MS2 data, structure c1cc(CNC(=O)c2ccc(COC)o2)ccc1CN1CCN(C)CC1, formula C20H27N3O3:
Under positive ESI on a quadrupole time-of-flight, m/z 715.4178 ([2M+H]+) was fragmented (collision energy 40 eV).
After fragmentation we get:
358.213 999
258.112 226
259.123 24
